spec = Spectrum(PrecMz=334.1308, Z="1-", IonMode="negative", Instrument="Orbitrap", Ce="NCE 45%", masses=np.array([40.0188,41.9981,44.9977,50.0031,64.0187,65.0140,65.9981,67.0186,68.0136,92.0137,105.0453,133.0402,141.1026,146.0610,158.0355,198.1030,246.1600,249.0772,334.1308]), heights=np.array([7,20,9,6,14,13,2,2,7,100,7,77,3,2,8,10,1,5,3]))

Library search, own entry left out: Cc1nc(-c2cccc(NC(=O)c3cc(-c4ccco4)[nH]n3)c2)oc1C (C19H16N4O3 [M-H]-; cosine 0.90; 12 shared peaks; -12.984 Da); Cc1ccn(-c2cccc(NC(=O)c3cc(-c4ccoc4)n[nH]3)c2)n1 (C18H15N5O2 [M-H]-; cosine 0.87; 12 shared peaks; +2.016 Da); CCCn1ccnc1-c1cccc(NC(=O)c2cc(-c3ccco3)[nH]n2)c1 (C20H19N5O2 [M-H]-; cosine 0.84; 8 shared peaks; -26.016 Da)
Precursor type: [M-H]-
If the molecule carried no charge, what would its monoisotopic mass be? 335.1382
Candidate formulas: C18H17N5O2 (-0.4 ppm), C12H24F3NO4S (+0.8 ppm), C10H19ClFN9O (-1.3 ppm), C15H26FNO2S2 (-2.5 ppm), C11H23F2NO8 (-3.3 ppm); 24 CHNOPSFCl formulas within 5 ppm
Based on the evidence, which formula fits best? C18H17N5O2
Note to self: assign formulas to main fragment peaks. 249.0772 C14H9N4O-, 158.0355 C8H4N3O-, 133.0402 C7H5N2O-, 105.0453 C6H5N2-, 65.0140 C3HN2-, 50.0031 C3N-, 41.9981 CNO-
What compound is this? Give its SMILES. CC(C)n1ncc2ccc(NC(=O)c3cc(-c4ccco4)[nH]n3)cc21
